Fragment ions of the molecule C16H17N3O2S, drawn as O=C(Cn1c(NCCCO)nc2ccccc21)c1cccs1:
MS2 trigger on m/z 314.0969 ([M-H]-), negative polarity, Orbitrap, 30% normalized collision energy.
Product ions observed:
dominant (>30%) | 230.093 [C12H12N3O2-]
intermediate (5-30%) | 82.995 [C4H3S-] / 146.072 [C8H8N3-] / 172.051 [C9H6N3O-] / 174.067 [C9H8N3O-]
minor (<5%) | 156.056 [C9H6N3-] / 314.096 [C16H16N3O2S-]
